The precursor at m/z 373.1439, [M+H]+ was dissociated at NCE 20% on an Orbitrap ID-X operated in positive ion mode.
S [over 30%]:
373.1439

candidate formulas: C17H20N6O2S (-0.6 ppm), C22H25FS2 (-4.2 ppm), C25H21FS (+4.9 ppm), C14H18F6N4O (-5.0 ppm); 53 CHNOPSFCl formulas within 5 ppm
formula: C17H20N6O2S
